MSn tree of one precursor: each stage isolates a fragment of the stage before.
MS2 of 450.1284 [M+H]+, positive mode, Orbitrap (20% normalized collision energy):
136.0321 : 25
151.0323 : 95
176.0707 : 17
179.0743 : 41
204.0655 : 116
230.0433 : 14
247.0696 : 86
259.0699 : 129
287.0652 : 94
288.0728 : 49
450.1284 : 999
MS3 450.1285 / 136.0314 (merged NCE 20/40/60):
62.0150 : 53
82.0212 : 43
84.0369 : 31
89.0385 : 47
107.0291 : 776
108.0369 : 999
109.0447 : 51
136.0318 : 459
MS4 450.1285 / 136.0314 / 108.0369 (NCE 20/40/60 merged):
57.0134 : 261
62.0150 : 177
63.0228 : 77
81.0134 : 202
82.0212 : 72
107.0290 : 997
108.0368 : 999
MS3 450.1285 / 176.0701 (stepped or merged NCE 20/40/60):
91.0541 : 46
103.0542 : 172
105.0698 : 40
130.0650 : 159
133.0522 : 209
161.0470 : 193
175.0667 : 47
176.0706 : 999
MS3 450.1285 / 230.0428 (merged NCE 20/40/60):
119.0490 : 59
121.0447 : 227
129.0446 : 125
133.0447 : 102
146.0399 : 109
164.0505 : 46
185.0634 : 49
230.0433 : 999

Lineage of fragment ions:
C24H21FN3O3S+, minus C14H11FN2OS gives C10H10NO2+
C24H21FN3O3S+, minus C11H12N2O3 gives C13H9FNS+
formula: C24H20FN3O3S
smiles: O=C1NCCc2c(OCC(=O)N3N=C(c4cccs4)CC3c3ccc(F)cc3)cccc21
